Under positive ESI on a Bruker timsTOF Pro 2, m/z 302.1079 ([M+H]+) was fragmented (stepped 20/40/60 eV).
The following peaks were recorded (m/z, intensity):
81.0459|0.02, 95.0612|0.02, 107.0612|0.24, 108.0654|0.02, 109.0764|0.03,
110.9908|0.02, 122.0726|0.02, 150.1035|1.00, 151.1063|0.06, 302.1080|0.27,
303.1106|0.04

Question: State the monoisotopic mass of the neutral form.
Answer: 301.0997
Question: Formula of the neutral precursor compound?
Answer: C14H15N5OS
Question: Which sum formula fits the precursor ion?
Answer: C14H16N5OS+
Question: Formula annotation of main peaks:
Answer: 150.1035 C8H12N3+; 107.0612 C6H7N2+
Question: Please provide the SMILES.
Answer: c1ccsc1-c1nnc(C(C)N2CCn3ccnc3C2)o1
